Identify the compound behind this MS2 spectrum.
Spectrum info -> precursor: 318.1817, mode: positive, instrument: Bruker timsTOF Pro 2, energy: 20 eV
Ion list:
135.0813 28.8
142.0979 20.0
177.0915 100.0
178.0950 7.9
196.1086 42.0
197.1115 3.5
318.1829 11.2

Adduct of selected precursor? [M+H]+
What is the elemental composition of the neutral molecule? C17H23N3O3
Structure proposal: Cc1ccc(C)c(OCCC(=O)N(C)C(C)c2nc(C)no2)c1
What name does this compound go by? 3-(2,5-dimethylphenoxy)-N-methyl-N-[1-(3-methyl-1,2,4-oxadiazol-5-yl)ethyl]propanamide
